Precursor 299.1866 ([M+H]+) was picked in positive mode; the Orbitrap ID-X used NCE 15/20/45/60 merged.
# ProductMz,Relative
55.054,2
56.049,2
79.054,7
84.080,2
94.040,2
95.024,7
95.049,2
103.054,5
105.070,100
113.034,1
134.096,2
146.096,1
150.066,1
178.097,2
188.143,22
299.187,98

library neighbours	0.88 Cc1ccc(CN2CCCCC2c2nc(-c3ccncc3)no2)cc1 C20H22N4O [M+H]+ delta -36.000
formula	C17H22N4O
fragments	188.143 C13H18N+, 105.070 C8H9+, 103.054 C8H7+, 95.024 C4H3N2O+, 79.054 C6H7+
groups	amide, tertiary amine, benzene ring, piperidine, pyrazole
smiles	O=C(NC1CCN(CCc2ccccc2)CC1)c1ccn[nH]1
